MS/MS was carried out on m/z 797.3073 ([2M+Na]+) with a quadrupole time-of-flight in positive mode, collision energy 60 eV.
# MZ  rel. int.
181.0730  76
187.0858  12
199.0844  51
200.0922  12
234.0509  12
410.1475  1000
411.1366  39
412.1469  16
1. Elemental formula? C23H21N3O3
2. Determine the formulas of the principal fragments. 410.1475 C23H21N3NaO3+; 199.0844 C10H12N2NaO+; 181.0730 C10H10N2Na+
3. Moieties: amide, lactam, benzene ring
4. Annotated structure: O=C(CNC(=O)c1ccc2ccccc2c1)Nc1ccccc1N1CCCC1=O
